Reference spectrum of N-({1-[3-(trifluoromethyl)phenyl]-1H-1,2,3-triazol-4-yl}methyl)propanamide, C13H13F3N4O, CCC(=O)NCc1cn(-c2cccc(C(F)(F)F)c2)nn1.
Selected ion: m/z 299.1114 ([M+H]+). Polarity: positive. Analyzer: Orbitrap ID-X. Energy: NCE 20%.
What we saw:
  [299.1125, 13] <C13H14F3N4O+>
  [253.0953, 3]
  [243.0857, 100] <C10H10F3N4+>
  [216.0634, 58]
  [215.0794, 10]
  [198.0526, 87]
  [74.0598, 2] <C3H8NO+>
